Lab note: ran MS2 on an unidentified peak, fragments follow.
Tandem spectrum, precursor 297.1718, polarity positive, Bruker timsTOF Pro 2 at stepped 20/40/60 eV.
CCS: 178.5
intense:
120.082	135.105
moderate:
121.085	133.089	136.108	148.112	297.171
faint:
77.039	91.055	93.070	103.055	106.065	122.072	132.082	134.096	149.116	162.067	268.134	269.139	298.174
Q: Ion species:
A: [M+H]+
Q: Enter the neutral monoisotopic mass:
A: 296.1637
Q: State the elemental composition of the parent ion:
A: C17H21N4O+
Q: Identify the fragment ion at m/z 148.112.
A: C10H14N+
Q: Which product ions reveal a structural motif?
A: 91.055 = benzyl/tropylium
Q: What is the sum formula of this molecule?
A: C17H20N4O
Q: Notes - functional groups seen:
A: aniline nitrogen; benzene ring; pyrazole
Q: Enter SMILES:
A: CCc1cccc(C)c1NCc1cc(-c2cnn(C)c2)no1
